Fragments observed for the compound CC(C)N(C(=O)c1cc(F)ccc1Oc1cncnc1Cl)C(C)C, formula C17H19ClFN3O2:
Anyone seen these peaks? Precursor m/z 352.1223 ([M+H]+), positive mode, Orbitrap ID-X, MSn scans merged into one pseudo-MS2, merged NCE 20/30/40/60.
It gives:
107.029: 9 (C7H4F+)
122.040: 19
132.024: 27
134.040: 17
150.035: 12
159.035: 10 (C9H4FN2+)
162.035: 13
187.030: 30 (C10H4FN2O+)
189.046: 95 (C10H6FN2O+)
205.041: 100
223.007: 13 (C10H5ClFN2O+)
232.052: 93 (C11H7FN3O2+)
250.018: 11 (C11H6ClFN3O+)
251.002: 16 (C11H5ClFN2O2+)
316.145: 10 (C17H19FN3O2+)
352.122: 69 (C17H20ClFN3O2+)
